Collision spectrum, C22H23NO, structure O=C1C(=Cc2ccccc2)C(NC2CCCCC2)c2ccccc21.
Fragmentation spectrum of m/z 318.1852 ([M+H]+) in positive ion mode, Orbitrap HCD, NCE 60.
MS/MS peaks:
S (>30%) at m/z 191.086 219.081.
M (5-30%) at m/z 165.070 189.070 190.078 201.070 202.078 218.073.
